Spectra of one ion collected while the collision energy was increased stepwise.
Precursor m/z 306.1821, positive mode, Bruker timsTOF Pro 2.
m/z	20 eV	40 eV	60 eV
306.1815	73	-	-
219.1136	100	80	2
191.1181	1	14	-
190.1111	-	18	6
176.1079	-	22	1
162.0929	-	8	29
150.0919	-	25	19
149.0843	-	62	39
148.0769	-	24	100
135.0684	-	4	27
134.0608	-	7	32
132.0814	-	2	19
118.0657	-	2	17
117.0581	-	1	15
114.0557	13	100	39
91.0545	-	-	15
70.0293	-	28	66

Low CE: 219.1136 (C12H15N2O2+) most intense. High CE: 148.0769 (C9H10NO+) most intense.
Q: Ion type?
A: [M+H]+
Q: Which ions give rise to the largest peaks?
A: 219.1136 C12H15N2O2+, 191.1181 C11H15N2O+, 190.1111 C11H14N2O+, 176.1079 C11H14NO+, 162.0929 C10H12NO+, 150.0919 C9H12NO+, 149.0843 C9H11NO+, 148.0769 C9H10NO+
Q: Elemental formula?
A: C16H23N3O3
Q: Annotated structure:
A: COc1cccc(N2CCN(C(=O)N3CCOCC3)CC2)c1
Q: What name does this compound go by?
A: 4-[4-(3-methoxyphenyl)piperazine-1-carbonyl]morpholine
